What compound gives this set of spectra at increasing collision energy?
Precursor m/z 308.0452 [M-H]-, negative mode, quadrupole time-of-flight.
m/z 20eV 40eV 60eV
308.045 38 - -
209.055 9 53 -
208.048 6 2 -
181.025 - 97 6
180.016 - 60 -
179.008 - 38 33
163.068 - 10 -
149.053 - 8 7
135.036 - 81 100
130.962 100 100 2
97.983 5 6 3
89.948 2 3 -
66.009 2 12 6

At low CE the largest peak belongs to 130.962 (C2HN3S2-); by high CE, 135.036 (C7H4FN2-) is largest.
Question: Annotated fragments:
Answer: 209.055 C10H10FN2S-, 181.025 C8H6FN2S-, 180.016 C8H5FN2S-, 179.008 C8H4FN2S-, 163.068 C9H8FN2-, 135.036 C7H4FN2-, 130.962 C2HN3S2-
Question: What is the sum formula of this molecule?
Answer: C12H12FN5S2
Question: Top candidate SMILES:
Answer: CCn1c(CSc2nnc(N)s2)nc2cc(F)ccc21
